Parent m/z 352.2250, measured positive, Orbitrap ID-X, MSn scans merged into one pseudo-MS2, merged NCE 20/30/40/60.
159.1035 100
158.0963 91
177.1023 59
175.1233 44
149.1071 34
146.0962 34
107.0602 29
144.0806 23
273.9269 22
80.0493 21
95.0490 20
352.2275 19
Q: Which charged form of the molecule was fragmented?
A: [M]+
Q: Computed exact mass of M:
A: 352.2263
Q: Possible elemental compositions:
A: C13H32N6O3S (-0.3 ppm), C21H36S2 (-0.8 ppm), C16H28F4N4 (+1.5 ppm), C17H33FO6 (-1.6 ppm), C21H28N4O (-2.2 ppm); 13 CHNOPSFCl formulas within 5 ppm
Q: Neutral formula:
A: C21H28N4O
Q: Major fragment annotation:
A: 177.1023 C10H13N2O+, 159.1035 C11H13N+, 158.0963 C11H12N+
Q: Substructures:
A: amide; aniline nitrogen; benzene ring; pyrrolidine; pyrazole
Q: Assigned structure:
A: CCCn1ncc(C(=O)NCC2CCN(c3ccccc3)C2)c1C1CC1
